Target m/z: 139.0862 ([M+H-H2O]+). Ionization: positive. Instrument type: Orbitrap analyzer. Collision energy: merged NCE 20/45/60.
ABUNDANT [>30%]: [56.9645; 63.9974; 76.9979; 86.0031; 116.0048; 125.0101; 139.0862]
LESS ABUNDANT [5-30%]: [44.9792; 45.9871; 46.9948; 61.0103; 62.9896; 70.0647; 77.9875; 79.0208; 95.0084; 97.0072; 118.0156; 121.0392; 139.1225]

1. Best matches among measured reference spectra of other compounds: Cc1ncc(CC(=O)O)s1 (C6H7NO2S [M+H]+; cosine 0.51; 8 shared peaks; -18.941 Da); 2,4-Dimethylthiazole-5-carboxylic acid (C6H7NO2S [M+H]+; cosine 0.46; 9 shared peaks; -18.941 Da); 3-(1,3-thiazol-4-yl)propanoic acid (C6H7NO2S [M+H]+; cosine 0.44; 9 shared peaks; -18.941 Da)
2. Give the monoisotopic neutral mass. 156.0899
3. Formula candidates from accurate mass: C7H12N2O2 (-2.5 ppm)
4. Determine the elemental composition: C7H12N2O2
5. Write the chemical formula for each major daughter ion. 70.0647 C4H8N+
6. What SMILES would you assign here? O=C(O)CCC1=NCCCN1
